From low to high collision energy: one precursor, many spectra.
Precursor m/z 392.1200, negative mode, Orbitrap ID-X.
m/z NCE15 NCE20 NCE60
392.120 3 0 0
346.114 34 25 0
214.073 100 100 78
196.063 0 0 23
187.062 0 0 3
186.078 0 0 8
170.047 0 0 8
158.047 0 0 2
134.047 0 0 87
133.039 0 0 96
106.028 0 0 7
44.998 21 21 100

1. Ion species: [M+HCOO]-
2. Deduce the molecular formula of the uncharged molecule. C15H17N5O5
3. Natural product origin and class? Alkaloids > Pseudoalkaloids
4. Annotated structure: OCC1OC(n2cnc3c(NCc4ccco4)ncnc32)C(O)C1O
5. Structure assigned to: Kinetin riboside
